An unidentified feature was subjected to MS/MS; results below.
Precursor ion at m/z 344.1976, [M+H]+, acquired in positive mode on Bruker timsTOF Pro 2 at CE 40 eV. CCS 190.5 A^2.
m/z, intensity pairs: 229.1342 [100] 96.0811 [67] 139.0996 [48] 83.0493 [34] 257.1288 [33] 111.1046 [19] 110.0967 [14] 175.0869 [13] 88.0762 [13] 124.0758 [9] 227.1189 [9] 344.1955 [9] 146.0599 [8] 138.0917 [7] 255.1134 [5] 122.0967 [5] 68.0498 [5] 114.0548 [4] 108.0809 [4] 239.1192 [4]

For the [M+H]+ case the neutral comes to 344.1976 - 1.0073 = 343.1903 Da.
With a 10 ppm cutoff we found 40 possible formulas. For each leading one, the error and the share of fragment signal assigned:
C19H25N3O3 +2.1 ppm, 100%
C13H26N7O2P +5.1 ppm, 100%
C12H22FN9O2 +6.6 ppm, 100%
Candidate C19H25N3O3 preferred (+2.1 ppm, RDBE 9); candidates such as C13H26N7O2P achieve the same coverage only with more heteroatom kinds.
My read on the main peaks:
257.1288 C15H17N2O2+, loss of morpholine (C4H9NO)
229.1342 C14H17N2O+, loss of C5H9NO2
139.0996 C8H13NO+, loss of C11H13N2O2
96.0811 C6H10N+, loss of C13H16N2O3
83.0493 C5H7O+, loss of C14H19N3O2
The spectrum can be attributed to 4-{2-[(3S,4S)-3-methyl-4-(morpholine-4-carbonyl)pyrrolidin-1-yl]ethoxy}benzonitrile, C19H25N3O3, O=C(C1CN(CCOc2ccc(C#N)cc2)CC1C)N1CCOCC1.
